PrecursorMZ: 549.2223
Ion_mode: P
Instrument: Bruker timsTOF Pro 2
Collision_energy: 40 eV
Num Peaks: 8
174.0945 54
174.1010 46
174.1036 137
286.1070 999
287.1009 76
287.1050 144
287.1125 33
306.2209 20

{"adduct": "[2M+Na]+", "formula": "C14H17NO4", "smiles": "COc1ccc(CCNC(=O)C2CC2C(=O)O)cc1", "name": "2-{[2-(4-methoxyphenyl)ethyl]carbamoyl}cyclopropane-1-carboxylic acid"}
